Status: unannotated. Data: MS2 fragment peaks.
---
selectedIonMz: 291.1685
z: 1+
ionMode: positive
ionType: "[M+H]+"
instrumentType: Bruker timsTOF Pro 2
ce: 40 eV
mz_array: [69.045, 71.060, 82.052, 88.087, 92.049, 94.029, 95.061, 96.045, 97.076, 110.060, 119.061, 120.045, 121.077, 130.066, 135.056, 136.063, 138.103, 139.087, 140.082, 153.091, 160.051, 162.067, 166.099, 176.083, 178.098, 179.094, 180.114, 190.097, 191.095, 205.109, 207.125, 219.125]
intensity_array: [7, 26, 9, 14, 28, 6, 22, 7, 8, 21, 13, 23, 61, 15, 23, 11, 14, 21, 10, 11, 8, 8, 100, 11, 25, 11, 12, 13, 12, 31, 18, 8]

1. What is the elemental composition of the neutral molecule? C12H18N8O
2. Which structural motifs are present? phenol, aniline nitrogen, pyrrolidine, pyrimidine
3. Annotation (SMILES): CN(C)c1nc(O)cc(C2CCN(c3nnnn3C)C2)n1
